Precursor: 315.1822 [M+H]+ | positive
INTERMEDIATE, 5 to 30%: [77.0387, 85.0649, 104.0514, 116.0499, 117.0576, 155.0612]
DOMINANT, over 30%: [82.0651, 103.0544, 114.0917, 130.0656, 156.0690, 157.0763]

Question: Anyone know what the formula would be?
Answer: C17H22N4O2
Question: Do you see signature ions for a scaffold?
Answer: 77.0387 = phenyl
Question: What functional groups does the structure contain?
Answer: amide; methoxy; tertiary amine; benzene ring; pyrrolidine; imidazole
Question: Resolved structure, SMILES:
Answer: COCC1(C(N)=O)CCCN1Cc1nccn1-c1ccccc1
Question: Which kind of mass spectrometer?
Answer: Bruker timsTOF Pro 2
Question: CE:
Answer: 60 eV
Question: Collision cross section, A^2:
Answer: 172.2
